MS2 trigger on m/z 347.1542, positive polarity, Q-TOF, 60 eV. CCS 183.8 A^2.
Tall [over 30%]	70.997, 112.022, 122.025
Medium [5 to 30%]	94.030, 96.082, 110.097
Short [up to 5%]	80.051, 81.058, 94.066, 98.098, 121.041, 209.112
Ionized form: [M+H]+. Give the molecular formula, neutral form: C17H22N4O2S. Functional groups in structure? amide, phenol, tertiary amine, pyridine, piperidine, thiazole. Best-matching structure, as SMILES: c1cnc(O)c(C(=O)NCC2CCN(Cc3csc(C)n3)CC2)c1. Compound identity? 2-hydroxy-N-({1-[(2-methyl-1,3-thiazol-4-yl)methyl]piperidin-4-yl}methyl)pyridine-3-carboxamide.
